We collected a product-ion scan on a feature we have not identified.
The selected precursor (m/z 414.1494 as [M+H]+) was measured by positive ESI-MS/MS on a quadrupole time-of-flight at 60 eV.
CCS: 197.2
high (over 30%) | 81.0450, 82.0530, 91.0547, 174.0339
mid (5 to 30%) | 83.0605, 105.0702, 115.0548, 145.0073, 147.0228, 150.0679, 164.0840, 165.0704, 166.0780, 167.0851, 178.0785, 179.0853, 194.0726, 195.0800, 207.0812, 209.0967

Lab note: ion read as [M+H]+, so M = 414.1494 - 1.0073 = 413.1421 Da.
Taking C21H23N3O4S from the 161 candidates at 10 ppm (+2.9 ppm error, RDBE 12).
How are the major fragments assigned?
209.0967 C15H13O+, loss of C6H11N3O3S
179.0853 C14H11+, loss of C7H13N3O4S
105.0702 C8H9+, loss of C13H15N3O4S
91.0547 C7H7+, loss of C14H17N3O4S; benzyl/tropylium
83.0605 C4H7N2+, loss of C17H17NO4S
82.0530 C4H6N2+, loss of C17H18NO4S
81.0450 C4H5N2+, loss of C17H19NO4S
Correct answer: COc1cc2c(cc1OC)C(c1ccccc1)N(S(=O)(=O)c1ccnn1C)CC2 with formula C21H23N3O4S
